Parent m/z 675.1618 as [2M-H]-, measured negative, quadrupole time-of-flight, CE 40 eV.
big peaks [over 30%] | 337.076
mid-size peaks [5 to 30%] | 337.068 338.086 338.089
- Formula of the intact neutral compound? C17H14N4O2S
